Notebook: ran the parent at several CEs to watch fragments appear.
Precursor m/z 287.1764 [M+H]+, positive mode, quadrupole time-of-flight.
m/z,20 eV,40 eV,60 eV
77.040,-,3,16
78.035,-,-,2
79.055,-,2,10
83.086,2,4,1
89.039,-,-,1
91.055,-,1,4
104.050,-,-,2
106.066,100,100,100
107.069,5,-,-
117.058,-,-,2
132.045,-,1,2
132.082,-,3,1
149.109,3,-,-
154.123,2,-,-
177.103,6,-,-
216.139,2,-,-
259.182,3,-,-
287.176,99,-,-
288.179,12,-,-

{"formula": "C17H22N2O2", "smiles": "C=C(C)CC(C)C(=O)N1Cc2ccccc2NC(=O)C1C"}
